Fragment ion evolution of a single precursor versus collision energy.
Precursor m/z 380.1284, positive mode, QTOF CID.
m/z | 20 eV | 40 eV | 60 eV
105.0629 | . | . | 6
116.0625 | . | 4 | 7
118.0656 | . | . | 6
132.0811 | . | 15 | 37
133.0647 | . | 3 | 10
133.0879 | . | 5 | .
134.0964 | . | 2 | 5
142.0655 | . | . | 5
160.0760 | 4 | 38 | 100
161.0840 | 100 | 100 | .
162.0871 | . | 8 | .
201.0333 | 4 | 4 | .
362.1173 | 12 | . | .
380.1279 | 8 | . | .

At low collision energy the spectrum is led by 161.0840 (C10H11NO+); at high energy, 160.0760 (C10H10NO+) takes over.
Question: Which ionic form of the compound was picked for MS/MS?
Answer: [M+H]+
Question: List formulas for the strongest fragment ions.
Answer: 362.1173 C17H20N3O4S+, 161.0840 C10H11NO+, 160.0760 C10H10NO+, 133.0647 C9H9O+, 132.0811 C9H10N+
Question: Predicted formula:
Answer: C17H21N3O5S
Question: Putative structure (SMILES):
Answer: CN(c1cccc(CCC(=O)O)c1)S(=O)(=O)c1cnn(C2CCOC2)c1
